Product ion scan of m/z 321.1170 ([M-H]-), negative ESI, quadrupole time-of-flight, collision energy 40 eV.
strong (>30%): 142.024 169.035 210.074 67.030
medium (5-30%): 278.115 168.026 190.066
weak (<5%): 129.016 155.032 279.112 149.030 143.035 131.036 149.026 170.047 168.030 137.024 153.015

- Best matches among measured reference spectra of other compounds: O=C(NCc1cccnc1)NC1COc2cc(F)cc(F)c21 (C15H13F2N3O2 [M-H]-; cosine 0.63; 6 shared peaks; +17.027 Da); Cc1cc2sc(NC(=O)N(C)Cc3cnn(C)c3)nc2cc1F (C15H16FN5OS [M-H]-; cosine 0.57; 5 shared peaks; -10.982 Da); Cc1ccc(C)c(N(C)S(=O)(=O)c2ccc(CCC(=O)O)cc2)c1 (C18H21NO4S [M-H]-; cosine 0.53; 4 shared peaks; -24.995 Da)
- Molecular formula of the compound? C15H16F2N4O2
- Determine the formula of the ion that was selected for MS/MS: C15H15F2N4O2-
- Which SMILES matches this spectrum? O=C(NCCCn1ccnc1)NC1COc2cc(F)cc(F)c21
